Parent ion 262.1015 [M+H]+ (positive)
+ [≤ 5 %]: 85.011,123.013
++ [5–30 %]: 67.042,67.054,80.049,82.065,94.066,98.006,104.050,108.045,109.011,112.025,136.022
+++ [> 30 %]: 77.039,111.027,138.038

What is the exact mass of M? 261.0936
Formula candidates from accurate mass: C13H15N3OS (+2.5 ppm), C11H20NO2PS (-3.9 ppm), C7H17F2N3O3S (-6.3 ppm), C7H15ClF3N5 (-9.9 ppm); 24 CHNOPSFCl formulas within 10 ppm
Which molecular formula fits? C13H15N3OS
Key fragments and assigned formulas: 138.038 C7H8NS+, 111.027 C6H7S+, 82.065 C5H8N+
Please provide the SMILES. Cc1c[nH]cc1C(=O)NC1CCc2ncsc2C1
Which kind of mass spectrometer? Bruker timsTOF Pro 2
Energy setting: 60 eV
Collision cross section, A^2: 161.1
